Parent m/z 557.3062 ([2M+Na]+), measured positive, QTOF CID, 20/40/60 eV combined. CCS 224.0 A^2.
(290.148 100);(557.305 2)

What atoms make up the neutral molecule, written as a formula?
C13H21N3O3
Which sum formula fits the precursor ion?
C26H42N6NaO6+
Assigned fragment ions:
290.148 C13H21N3NaO3+
